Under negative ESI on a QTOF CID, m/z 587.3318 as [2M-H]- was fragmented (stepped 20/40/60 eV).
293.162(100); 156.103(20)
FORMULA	C14H22N4O3
FRAGMENTS	293.162 C14H21N4O3-, 156.103 C8H14NO2-
GROUPS	carboxylic acid, amide
SMILES	O=C(CCCn1cncn1)NC1CCCCCC1C(=O)O
